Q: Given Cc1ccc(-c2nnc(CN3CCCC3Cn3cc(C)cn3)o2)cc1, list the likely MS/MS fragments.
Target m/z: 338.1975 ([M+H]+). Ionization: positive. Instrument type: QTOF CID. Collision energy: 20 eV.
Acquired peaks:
96.081: 14.3 [C6H10N+]
178.134: 100.0 [C10H16N3+]
256.145: 11.8 [C15H18N3O+]
338.198: 26.7 [C19H24N5O+]
CCS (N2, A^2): 186.4
